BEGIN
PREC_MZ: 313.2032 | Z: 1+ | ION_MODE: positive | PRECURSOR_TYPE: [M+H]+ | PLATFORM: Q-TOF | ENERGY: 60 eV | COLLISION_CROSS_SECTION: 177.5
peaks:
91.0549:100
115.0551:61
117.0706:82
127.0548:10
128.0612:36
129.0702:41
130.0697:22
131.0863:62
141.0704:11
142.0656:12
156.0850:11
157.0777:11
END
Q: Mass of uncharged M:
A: 312.1950
Q: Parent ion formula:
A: C18H25N4O+
Q: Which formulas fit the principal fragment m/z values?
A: 142.0656 C10H8N+; 141.0704 C11H9+; 131.0863 C10H11+; 129.0702 C10H9+; 128.0612 C10H8+; 117.0706 C9H9+; 115.0551 C9H7+; 91.0549 C7H7+
Q: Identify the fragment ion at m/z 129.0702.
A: C10H9+
Q: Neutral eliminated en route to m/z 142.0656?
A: C8H17N3O
Q: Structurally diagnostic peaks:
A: 91.0549 = benzyl/tropylium
Q: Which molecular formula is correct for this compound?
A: C18H24N4O
Q: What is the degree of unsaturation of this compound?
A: 9
Q: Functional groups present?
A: amide, benzene ring
Q: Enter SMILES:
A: CCn1nncc1C(=O)NCC1CCC(C)(C)c2ccccc21
Q: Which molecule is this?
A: N-[(4,4-dimethyl-1,2,3,4-tetrahydronaphthalen-1-yl)methyl]-1-ethyl-1H-1,2,3-triazole-5-carboxamide
